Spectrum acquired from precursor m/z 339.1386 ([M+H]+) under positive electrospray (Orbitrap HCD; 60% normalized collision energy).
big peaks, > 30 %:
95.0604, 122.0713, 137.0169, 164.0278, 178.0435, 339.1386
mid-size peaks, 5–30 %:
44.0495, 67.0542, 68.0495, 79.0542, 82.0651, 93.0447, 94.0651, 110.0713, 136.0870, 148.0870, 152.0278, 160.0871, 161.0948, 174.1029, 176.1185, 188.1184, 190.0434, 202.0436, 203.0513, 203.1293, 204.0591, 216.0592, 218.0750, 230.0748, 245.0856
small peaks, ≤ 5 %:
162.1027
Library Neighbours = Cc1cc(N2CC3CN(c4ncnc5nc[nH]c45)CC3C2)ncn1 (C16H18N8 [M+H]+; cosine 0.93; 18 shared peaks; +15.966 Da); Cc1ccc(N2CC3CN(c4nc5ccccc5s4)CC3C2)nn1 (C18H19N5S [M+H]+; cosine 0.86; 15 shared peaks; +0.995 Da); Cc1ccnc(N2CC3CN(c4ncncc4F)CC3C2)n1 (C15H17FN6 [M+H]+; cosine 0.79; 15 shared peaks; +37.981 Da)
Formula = C17H18N6S
Fragments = 202.0436 C10H8N3S+, 178.0435 C8H8N3S+, 164.0278 C7H6N3S+, 160.0871 C9H10N3+, 137.0169 C6H5N2S+, 136.0870 C7H10N3+, 122.0713 C6H8N3+, 95.0604 C5H7N2+
Smiles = C12CN(c3nc4cnccc4s3)CC1CN(c1ncncc1C)C2
